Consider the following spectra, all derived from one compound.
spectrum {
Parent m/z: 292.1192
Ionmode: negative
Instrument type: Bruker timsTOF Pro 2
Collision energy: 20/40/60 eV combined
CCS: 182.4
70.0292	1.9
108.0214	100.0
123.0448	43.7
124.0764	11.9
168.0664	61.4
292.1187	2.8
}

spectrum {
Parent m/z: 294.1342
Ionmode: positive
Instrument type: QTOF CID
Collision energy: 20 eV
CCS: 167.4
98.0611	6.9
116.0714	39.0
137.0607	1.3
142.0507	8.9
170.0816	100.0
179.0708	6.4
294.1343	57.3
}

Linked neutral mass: 293.1265 from 292.1192 as [M-H]-, 293.1269 from 294.1342 as [M+H]+
From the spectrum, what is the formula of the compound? C15H19NO5. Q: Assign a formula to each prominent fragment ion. from the [M+H]+ precursor, 179.0708 C10H11O3+, 170.0816 C8H12NO3+, 142.0507 C6H8NO3+, 116.0714 C5H10NO2+, 98.0611 C5H8NO+. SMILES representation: O=C(CCOc1ccccc1OC)N1CCC(C(=O)O)C1.
